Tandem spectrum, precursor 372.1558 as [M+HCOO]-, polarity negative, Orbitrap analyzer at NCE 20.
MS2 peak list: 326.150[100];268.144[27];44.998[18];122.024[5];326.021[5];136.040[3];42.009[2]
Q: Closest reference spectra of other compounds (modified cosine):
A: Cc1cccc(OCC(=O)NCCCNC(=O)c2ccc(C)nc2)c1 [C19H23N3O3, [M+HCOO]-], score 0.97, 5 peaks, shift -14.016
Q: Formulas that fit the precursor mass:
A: C10H25N5O5S (-0.1 ppm), C18H21N3O3 (-2.1 ppm), C9H23FN7O3P (-2.5 ppm), C11H26FN5OS2 (+4.0 ppm), C12H26ClN3O5 (+4.6 ppm); 18 CHNOPSFCl formulas within 5 ppm
Q: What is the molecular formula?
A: C18H21N3O3
Q: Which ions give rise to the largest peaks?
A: 326.150 C18H20N3O3-; 268.144 C16H18N3O-; 122.024 C6H4NO2-
Q: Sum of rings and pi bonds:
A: 10
Q: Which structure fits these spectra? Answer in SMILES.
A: Cc1ccc(OCC(=O)NCCCNC(=O)c2cccnc2)cc1
